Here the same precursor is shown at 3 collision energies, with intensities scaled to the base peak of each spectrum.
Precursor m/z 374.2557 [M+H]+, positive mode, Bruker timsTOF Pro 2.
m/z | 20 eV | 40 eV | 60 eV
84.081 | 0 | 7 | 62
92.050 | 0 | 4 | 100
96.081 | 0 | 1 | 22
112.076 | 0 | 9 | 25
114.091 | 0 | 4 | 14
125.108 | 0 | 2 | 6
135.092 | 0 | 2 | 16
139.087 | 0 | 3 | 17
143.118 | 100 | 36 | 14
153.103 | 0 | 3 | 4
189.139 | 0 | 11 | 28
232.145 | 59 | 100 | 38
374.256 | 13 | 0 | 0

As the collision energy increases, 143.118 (C7H15N2O+) gives way to 92.050 (C6H6N+) as the dominant ion.
fragments	232.145 C13H18N3O+; 189.139 C12H17N2+; 143.118 C7H15N2O+; 139.087 C7H11N2O+; 135.092 C8H11N2+; 114.091 C6H12NO+; 112.076 C6H10NO+; 96.081 C6H10N+
formula	C20H31N5O2
smiles	CNC(=O)C1CCCN(C(=O)NCC2CCN(Cc3ccncc3)CC2)C1
